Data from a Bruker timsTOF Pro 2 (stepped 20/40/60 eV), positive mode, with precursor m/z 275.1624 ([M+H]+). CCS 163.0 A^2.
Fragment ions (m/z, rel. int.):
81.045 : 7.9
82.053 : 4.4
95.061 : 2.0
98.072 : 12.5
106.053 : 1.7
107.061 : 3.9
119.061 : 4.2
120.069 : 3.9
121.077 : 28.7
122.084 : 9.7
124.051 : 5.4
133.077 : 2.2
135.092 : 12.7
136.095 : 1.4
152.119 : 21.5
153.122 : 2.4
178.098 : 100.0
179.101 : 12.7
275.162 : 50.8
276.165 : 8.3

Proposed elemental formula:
C13H18N6O
Name:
1-({5H,6H,7H,8H-imidazo[1,2-a]pyridin-7-yl}methyl)-3-(1-methyl-1H-pyrazol-3-yl)urea
Propose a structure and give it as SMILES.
Cn1ccc(NC(=O)NCC2CCn3ccnc3C2)n1
